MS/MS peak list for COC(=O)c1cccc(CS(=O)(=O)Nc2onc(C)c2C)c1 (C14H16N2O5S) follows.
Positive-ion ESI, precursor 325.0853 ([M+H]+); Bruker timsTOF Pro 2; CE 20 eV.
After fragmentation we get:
high, 30-100% | 149.0602 229.0978 293.0595
mid, 5-30% | 158.0970 174.0557 233.1290 261.1241 311.0706
